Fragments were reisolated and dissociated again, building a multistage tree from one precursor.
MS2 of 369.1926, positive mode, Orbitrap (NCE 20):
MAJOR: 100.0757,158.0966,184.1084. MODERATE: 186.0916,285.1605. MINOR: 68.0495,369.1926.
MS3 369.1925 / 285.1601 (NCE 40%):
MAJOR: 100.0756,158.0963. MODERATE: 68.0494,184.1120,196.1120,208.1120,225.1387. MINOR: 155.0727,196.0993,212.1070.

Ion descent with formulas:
C20H25N4O3+, minus C3H4N2O gives C17H21N2O2+
Adduct: [M+H]+
Formula: C20H24N4O3
Smiles: CCc1cccc2c(CC(=O)N3CC(OC)CC3c3nnc(C)o3)c[nH]c12
